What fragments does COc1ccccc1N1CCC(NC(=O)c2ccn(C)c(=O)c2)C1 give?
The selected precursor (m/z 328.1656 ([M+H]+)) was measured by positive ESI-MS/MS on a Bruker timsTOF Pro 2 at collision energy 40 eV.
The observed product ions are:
# moderate
174.0919 / 148.0762 / 136.0398 / 134.0603 / 121.0526 / 120.0447 / 108.0453
# intense
176.1077 / 161.0836 / 160.0763 / 136.0762 / 133.0527
Ion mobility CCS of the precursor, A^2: 182.3
